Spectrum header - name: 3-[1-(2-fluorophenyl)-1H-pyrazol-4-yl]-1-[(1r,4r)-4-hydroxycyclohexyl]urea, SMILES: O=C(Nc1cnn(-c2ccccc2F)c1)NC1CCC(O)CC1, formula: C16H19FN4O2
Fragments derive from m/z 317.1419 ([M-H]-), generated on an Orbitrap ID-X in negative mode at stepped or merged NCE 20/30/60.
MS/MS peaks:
intense, above 30% of base peak: 140.071; 149.052; 176.062; 317.140
moderate, 5-30%: 41.998; 108.057; 121.041; 150.067; 156.056
faint, below 5%: 95.030; 112.076; 182.036; 202.041; 220.053
